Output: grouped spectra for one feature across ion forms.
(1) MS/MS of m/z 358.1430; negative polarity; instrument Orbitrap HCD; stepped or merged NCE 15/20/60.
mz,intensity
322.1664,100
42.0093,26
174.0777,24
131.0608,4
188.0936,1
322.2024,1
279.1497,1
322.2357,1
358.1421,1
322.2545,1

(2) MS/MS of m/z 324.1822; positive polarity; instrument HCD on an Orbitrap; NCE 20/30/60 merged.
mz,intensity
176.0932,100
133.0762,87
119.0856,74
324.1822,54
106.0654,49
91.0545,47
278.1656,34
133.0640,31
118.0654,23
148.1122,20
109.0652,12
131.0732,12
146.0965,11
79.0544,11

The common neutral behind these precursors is 323.1736 from 358.1430 as [M+Cl]-, 323.1749 from 324.1822 as [M+H]+.
{"formula": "C18H21N5O", "fragments": "from the [M+H]+ precursor, 176.0932 C8H10N5+; 148.1122 C10H14N+; 119.0856 C9H11+; 118.0654 C8H8N+; 91.0545 C7H7+", "smiles": "c1(C)cc(C)cc(C(O)CNc2nnnn2-c2ccc(C)cc2)c1"}
